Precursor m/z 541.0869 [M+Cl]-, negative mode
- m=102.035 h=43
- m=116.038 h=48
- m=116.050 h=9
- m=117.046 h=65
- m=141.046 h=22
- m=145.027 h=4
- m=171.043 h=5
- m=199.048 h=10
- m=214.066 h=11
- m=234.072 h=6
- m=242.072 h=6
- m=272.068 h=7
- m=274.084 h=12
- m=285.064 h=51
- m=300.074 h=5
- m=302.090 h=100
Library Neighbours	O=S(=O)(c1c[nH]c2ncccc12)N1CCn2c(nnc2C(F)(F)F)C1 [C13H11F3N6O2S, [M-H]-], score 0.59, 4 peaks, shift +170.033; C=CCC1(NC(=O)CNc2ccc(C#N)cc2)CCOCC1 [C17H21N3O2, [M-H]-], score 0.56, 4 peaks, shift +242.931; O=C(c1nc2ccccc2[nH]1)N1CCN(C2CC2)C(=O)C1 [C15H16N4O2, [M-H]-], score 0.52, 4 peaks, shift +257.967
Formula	C24H16F6N4O2
Fragments	302.090 C16H11F3N3-, 285.064 C16H8F3N2-, 117.046 C7H5N2-, 116.038 C7H4N2-, 102.035 C7H4N-
Name	Metaflumizone
Smiles	c1cc(C(Cc2ccc(C#N)cc2)=NNC(=O)Nc2ccc(OC(F)(F)F)cc2)cc(C(F)(F)F)c1
Instrument	Orbitrap ID-X
Collision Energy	60% (normalized)
